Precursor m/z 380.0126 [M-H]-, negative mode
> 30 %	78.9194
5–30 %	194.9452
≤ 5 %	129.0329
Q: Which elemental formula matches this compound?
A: C16H16BrNO5
Q: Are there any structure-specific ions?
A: 78.9194 = bromide
Q: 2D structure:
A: O=C(O)CN(C(=O)c1cc2cc(Br)ccc2o1)C1CCOCC1
Q: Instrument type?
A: Bruker timsTOF Pro 2
Q: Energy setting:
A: 60 eV
Q: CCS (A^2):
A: 185.9
